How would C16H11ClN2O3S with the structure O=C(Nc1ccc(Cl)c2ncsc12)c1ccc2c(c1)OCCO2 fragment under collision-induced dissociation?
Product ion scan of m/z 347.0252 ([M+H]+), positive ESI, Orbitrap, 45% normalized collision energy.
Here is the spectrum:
163.0387:100[C9H7O3+] 311.0484:90[C16H11N2O3S+] 255.0220:14[C13H7N2O2S+] 185.9773:13 182.9775:11[C7H4ClN2S+] 137.0593:9[C8H9O2+] 347.0254:9[C16H12ClN2O3S+] 210.9729:7[C8H4ClN2OS+]
